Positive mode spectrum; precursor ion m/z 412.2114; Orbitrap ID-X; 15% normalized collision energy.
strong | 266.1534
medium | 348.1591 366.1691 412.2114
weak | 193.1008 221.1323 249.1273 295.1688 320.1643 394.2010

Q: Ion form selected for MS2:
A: [M+H]+
Q: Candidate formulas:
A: C24H29NO5 (-1.1 ppm), C18H30N5O4P (+1.4 ppm), C18H34ClNO7 (+4.2 ppm); 38 CHNOPSFCl formulas within 5 ppm
Q: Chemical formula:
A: C24H29NO5
Q: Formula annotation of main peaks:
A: 366.1691 C22H24NO4+; 348.1591 C22H22NO3+; 266.1534 C18H20NO+
Q: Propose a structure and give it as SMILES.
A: CCOC(=O)C(C)CC(Cc1ccc(-c2ccccc2)cc1)NC(=O)CCC(=O)O
Q: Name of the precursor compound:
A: Sacubitril
